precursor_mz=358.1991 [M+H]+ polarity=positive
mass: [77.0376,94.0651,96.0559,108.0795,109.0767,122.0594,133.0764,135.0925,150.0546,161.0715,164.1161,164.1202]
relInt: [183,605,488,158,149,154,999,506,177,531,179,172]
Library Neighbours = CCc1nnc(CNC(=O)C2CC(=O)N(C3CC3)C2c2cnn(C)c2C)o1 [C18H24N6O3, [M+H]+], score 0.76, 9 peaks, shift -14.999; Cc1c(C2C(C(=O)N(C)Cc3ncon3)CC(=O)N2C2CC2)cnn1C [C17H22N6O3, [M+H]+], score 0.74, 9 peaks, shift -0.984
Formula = C17H23N7O2
Precursor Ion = C17H24N7O2+
Smiles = C(=O)(NCc1ncn(C)n1)C1CC(=O)N(C2CC2)C1c1cnn(C)c1C
Instrument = Bruker timsTOF Pro 2
Collision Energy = 60 eV
Ccs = 188.4
